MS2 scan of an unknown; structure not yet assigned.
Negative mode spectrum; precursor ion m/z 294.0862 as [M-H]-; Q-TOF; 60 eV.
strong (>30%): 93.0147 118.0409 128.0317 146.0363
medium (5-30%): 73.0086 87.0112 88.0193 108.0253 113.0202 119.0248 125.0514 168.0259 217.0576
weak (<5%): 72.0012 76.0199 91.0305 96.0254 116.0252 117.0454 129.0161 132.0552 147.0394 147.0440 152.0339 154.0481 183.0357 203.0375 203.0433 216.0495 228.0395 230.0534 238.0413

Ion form [M-H]-; neutral M computed as 294.0862 + 1.0073 = 295.0935.
Taking C14H12F3N3O from the 36 candidates at 10 ppm (+0.8 ppm error, RDBE 9).
Consistent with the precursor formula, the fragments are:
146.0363 C7H4N3O-, loss of C7H7F3
128.0317 C6H4F2N-, loss of C8H7FN2O
93.0147 C6H2F-, loss of C8H9F2N3O
88.0193 C6H2N-, loss of C8H9F3N2O
73.0086 C6H-, loss of C8H10F3N3O
Conclusion: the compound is CN(CC(=O)Nc1cc(F)cc(F)c1)c1ncccc1F, formula C14H12F3N3O.
